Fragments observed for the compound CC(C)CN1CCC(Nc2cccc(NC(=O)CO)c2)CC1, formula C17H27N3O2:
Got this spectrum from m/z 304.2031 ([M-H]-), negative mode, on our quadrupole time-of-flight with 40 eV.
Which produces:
(106.0558,16) [C6H6N2-],(107.0617,10) [C6H7N2-],(130.0561,4) [C8H6N2-],(246.1991,100)
